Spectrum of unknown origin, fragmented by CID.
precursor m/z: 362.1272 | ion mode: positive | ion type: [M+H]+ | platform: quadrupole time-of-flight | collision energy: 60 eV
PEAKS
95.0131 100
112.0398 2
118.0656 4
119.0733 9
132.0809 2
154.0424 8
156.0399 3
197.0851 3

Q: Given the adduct [M+H]+, what is the neutral mass? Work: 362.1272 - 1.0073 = 361.1199 Da.
Accurate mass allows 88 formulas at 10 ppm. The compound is C18H20ClN3O3 (+1.7 ppm, 10 rings plus double bonds).
Working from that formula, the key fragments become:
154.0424 C8H9ClN+, loss of C10H12N2O3
119.0733 C8H9N+, loss of C10H12ClN2O3
118.0656 C8H8N+, loss of C10H13ClN2O3
95.0131 C5H3O2+, loss of C13H18ClN3O
Cleavage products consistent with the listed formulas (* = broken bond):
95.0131 *C(=O)c1ccoc1
Identified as O=C(NCCC(=O)N1CCN(c2ccc(Cl)cc2)CC1)c1ccoc1 (molecular formula C18H20ClN3O3).
